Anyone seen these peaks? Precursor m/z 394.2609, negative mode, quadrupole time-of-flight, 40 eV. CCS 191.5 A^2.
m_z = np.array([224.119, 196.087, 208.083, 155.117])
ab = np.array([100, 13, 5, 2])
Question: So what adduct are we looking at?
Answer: [M-H]-
Question: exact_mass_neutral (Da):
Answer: 395.2685
Question: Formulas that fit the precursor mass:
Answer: C23H33N5O (-0.8 ppm), C16H38N5O4P (+5.1 ppm), C20H37N5OS (-9.4 ppm); 26 CHNOPSFCl formulas within 10 ppm
Question: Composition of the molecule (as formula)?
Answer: C23H33N5O
Question: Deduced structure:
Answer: Cc1nc2c3ccccc3nn2c(C)c1CCC(=O)NCCN(C(C)C)C(C)C
